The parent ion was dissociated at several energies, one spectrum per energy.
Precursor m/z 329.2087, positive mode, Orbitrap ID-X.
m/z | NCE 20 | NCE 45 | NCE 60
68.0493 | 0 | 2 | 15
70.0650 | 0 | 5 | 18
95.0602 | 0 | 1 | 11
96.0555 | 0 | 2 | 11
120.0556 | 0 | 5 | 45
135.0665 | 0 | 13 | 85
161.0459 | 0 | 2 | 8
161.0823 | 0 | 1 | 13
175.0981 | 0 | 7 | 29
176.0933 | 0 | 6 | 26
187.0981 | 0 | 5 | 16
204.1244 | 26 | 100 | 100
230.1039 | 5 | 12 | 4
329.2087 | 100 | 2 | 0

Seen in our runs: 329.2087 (C17H25N6O+) tops the low-energy scan, 204.1244 (C10H14N5+) tops the high-energy scan.
Fragmented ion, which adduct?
[M+H]+
Main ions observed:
230.1039 C11H12N5O+; 204.1244 C10H14N5+; 187.0981 C10H11N4+; 176.0933 C8H10N5+; 175.0981 C9H11N4+; 161.0823 C8H9N4+; 135.0665 C6H7N4+; 120.0556 C6H6N3+
Formula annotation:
C17H24N6O
Which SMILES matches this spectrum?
CC1CCCC1NC(=O)N1CCC(Nc2ccc3nccn3n2)C1
